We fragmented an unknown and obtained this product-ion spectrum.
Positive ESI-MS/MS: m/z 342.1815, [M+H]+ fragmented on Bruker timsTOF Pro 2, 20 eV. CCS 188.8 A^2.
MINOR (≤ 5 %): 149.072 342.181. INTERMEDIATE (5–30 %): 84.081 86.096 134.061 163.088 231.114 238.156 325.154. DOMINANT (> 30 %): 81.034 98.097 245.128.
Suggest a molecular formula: C19H23N3O3. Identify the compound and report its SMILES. C(NC(=O)c1cccc(CNC(=O)NCC2CCC2)c1)c1ccco1.
